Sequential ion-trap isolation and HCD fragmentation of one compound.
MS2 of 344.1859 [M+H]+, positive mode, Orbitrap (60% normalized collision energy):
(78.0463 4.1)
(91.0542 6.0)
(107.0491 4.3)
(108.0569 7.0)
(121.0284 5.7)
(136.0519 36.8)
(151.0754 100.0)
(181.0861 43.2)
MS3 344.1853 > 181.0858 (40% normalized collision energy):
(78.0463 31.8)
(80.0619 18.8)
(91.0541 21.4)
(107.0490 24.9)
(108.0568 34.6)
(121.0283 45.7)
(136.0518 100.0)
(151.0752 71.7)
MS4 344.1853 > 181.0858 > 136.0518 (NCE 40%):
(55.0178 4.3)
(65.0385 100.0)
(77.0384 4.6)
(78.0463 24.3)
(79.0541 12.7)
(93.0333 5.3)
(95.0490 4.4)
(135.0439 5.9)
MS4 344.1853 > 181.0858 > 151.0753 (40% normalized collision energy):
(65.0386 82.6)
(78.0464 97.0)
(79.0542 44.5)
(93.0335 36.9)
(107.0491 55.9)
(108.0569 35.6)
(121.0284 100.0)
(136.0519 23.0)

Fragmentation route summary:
C20H26NO4+ -(C10H13NO)-> C10H13O3+ -(C2H5O)-> C8H8O2+
C20H26NO4+ -(C10H13NO)-> C10H13O3+ -(CH2O)-> C9H11O2+
{"formula": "C20H25NO4", "smiles": "COc1cc(OC)c(OC)cc1CNCC1OCCc2ccccc21"}
